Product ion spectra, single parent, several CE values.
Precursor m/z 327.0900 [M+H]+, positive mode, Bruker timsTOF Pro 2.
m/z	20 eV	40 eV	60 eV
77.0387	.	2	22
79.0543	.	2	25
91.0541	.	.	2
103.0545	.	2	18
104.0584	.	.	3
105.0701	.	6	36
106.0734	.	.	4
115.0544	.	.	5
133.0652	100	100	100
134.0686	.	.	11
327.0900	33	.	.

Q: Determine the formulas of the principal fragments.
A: 133.0652 C9H9O+; 105.0701 C8H9+; 103.0545 C8H7+; 79.0543 C6H7+; 77.0387 C6H5+
Q: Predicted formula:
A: C18H15ClN2O2
Q: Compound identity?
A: 6-chloro-2-[2-(2,3-dihydro-1-benzofuran-5-yl)ethyl]-3,4-dihydroquinazolin-4-one
Q: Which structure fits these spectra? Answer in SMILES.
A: O=c1[nH]c(CCc2ccc3c(c2)CCO3)nc2ccc(Cl)cc12
